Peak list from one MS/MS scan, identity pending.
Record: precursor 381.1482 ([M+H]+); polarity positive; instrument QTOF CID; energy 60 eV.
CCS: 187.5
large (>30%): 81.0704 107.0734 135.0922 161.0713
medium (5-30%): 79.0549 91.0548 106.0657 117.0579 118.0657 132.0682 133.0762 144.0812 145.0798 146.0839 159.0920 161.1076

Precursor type [M+H]+; M(neutral) = 381.1482 - 1.0073 = 380.1409 Da.
With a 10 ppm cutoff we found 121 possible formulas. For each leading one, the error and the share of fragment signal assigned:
C14H20F4N6S +0.8 ppm, 100%
C18H24N2O5S +0.9 ppm, 100%
C21H21ClN4O +1.4 ppm, 100%
Tie-break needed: C18H24N2O5S = C14H20F4N6S on fragment coverage. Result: C18H24N2O5S (+0.9 ppm, RDBE 8).
Fragment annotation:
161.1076 C10H13N2+, loss of C8H12O5S
161.0713 C9H9N2O+, loss of C9H16O4S
144.0812 C10H10N+, loss of C8H15NO5S
135.0922 C8H11N2+, loss of C10H14O5S
107.0734 C7H9N+, loss of C11H16NO5S
106.0657 C7H8N+, loss of C11H17NO5S
81.0704 C6H9+, loss of C12H16N2O5S
Bond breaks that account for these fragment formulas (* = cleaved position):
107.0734 *Nc1ccc(C)c(*)c1
106.0657 *Nc1ccc(C)c(*)c1
81.0704 *C1CCCC(*)C1
ID: C(=O)(O)C1CCCC(C(=O)Nc2ccc(C)c(N3CCCS3(=O)=O)c2)C1  FORMULA: C18H24N2O5S
